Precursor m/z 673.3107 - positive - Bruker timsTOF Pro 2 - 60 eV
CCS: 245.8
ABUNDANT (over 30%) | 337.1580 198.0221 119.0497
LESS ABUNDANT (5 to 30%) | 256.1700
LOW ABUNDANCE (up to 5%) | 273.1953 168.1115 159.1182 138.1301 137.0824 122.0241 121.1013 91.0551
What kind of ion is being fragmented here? [2M+H]+. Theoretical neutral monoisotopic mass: 336.1508. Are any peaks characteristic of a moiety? 91.0551 = benzyl/tropylium. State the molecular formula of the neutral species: C17H24N2O3S. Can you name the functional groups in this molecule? amide; sulfonamide; benzene ring; pyrrolidine. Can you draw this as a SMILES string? NS(=O)(=O)Cc1cccc(C(=O)N2CCCC2C2CCCC2)c1. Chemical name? [3-(2-cyclopentylpyrrolidine-1-carbonyl)phenyl]methanesulfonamide.
